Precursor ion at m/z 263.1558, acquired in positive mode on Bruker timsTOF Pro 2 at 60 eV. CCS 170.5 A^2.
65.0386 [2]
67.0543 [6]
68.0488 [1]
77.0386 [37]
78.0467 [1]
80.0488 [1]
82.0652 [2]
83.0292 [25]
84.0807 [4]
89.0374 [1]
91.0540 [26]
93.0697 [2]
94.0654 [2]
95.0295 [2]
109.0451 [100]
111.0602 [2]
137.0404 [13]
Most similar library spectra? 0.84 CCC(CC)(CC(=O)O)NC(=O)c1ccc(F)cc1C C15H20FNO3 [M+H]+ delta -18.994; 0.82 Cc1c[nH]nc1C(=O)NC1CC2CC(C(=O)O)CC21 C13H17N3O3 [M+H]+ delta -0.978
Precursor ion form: [M+H]+
Possible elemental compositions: C15H19FN2O (+1.5 ppm), C12H20F2N2O2 (-2.9 ppm), C14H24ClFO (-5.5 ppm), C15H22N2S (-7.0 ppm); 10 CHNOPSFCl formulas within 10 ppm
Formula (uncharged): C15H19FN2O
Are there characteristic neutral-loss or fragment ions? 109.0451 = fluorobenzyl, 84.0807 = tetrahydropyridinium (piperidine type), 77.0386 = phenyl
SMILES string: Cc1ccc(F)cc1C(=O)NC1CC2CCC(C1)N2
What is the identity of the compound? N-{8-azabicyclo[3.2.1]octan-3-yl}-5-fluoro-2-methylbenzamide
